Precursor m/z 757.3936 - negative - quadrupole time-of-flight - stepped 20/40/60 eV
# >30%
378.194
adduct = [2M-H]-
neutral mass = 379.2008
formula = C21H25N5O2
fragments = 378.194 C21H24N5O2-
